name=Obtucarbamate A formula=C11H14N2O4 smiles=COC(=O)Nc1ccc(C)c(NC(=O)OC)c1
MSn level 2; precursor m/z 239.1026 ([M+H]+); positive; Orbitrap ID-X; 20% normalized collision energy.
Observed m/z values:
147.055 80 C8H7N2O+
175.050 999 C9H7N2O2+
179.081 38 C9H11N2O2+
193.060 22 C9H9N2O3+
207.076 820 C10H11N2O3+
